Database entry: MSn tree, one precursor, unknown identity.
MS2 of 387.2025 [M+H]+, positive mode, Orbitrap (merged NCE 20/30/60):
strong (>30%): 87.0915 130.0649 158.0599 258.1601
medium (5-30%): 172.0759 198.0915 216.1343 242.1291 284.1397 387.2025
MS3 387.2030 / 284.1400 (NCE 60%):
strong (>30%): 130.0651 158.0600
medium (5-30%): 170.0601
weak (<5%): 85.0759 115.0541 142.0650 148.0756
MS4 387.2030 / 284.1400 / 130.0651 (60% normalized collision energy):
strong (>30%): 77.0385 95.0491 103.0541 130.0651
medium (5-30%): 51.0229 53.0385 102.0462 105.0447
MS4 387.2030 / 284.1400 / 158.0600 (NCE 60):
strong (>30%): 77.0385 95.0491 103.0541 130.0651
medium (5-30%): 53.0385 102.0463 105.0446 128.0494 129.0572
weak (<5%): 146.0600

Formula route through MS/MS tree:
C20H27N4O4+, minus C4H9NO2 gives C16H18N3O2+, minus C7H10N2O2 gives C9H8N+
formula: C20H26N4O4
smiles: COC(=O)C(C)NC(=O)N1CCN(C(=O)CCc2c[nH]c3ccccc23)CC1
